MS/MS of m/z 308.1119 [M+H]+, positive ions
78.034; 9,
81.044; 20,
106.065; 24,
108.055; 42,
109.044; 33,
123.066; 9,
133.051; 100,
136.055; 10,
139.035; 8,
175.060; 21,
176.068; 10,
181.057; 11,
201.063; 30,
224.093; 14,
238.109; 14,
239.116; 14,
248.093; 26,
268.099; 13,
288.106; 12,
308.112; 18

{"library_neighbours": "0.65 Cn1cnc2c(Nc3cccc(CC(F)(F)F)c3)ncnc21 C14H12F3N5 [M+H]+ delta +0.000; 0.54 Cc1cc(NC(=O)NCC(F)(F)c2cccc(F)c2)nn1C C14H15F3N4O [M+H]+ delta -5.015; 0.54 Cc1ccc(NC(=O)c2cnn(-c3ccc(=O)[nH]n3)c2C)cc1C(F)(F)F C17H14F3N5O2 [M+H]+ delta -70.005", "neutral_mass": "307.1045", "formula": "C14H12F3N5", "smiles": "Cn1ncc2c(Nc3cccc(CC(F)(F)F)c3)ncnc21", "instrument": "Orbitrap ID-X", "collision_energy": "NCE 60%"}
